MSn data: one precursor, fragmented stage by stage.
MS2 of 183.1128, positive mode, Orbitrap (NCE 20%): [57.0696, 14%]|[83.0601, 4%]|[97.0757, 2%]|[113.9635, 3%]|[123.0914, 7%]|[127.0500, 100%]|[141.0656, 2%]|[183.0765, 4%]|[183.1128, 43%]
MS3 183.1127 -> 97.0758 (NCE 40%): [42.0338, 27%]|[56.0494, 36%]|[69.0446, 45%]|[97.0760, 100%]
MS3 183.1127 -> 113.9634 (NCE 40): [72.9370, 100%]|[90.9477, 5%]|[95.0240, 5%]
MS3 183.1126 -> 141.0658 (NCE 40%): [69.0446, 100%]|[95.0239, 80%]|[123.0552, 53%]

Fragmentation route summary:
C9H15N2O2+ -(C4H6O2)-> C5H9N2+
C9H15N2O2+ -(C3H6)-> C6H9N2O2+
1. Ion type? [M+H]+
2. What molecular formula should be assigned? C9H14N2O2
3. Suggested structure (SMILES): CCC(C)n1ncc(C(=O)O)c1C
